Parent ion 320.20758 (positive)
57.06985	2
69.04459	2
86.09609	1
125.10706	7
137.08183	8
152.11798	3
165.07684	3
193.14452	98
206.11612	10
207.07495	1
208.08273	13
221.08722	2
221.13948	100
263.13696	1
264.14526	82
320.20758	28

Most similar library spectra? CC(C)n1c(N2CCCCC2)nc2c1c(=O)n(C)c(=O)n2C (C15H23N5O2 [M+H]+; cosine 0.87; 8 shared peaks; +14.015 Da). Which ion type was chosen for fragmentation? [M+H]+. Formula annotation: C16H25N5O2. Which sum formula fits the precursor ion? C16H26N5O2+. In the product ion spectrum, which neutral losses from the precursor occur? C4H8 (butene) to 264.14526. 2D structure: CC(C)CN1CCn2c1nc1c2c(=O)n(CC(C)C)c(=O)n1C. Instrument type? Orbitrap ID-X. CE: NCE 45.
